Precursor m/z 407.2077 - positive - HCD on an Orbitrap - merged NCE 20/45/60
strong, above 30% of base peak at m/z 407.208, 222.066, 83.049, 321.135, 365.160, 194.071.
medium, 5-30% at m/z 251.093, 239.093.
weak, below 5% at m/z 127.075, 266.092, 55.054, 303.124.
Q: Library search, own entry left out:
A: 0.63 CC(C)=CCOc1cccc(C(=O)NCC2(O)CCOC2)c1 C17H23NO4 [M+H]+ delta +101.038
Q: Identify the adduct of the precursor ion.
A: [M+H]+
Q: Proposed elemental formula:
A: C23H26N4O3
Q: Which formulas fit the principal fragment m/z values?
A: 365.160 C20H21N4O3+, 321.135 C18H17N4O2+, 222.066 C13H8N3O+, 194.071 C12H8N3+, 83.049 C5H7O+
Q: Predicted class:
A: Organoheterocyclic compounds > Piperidines
Q: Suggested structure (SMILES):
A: CC(C)n1c(-c2cccc(C(=O)N3CCC4(CC3)OCCO4)c2)nc2cccnc21
